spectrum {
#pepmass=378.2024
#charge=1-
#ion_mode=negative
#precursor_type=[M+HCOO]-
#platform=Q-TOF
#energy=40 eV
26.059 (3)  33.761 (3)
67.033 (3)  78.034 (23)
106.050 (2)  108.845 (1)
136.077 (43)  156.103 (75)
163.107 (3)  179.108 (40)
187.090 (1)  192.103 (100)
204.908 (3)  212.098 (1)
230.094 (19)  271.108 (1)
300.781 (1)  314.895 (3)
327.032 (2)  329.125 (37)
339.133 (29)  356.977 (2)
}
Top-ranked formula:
C18H27N3O3
PRECURSOR_FORMULA:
C19H28N3O5-
What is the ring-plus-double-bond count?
7
Give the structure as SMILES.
CCn1cc(C2OCCCC2NC(=O)C2CC23CCOCC3)cn1
